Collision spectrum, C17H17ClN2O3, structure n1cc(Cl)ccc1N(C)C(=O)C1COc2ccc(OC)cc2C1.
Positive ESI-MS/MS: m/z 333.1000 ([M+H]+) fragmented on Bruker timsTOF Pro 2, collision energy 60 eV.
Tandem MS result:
{"ms2": [[77.0396, 344], [79.0552, 332], [91.0546, 229], [102.0468, 95], [103.0548, 479], [105.0700, 676], [107.0492, 198], [111.9954, 160], [120.0575, 231], [128.0137, 578], [131.0487, 81], [135.0814, 192], [141.0219, 102], [143.0377, 1000], [148.0516, 186], [167.0379, 82]]}
